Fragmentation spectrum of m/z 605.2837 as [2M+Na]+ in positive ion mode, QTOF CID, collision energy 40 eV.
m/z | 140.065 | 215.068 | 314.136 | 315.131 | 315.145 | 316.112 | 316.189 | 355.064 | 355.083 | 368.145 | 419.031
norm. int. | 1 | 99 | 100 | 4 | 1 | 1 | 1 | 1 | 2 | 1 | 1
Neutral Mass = 291.1471
Formula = C16H21NO4
Precursor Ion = C32H42N2NaO8+
Groups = carboxylic acid, amide, benzene ring
Smiles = c1c(CC(=O)N(CC)C(C)C(=O)O)ccc2c1CCCO2
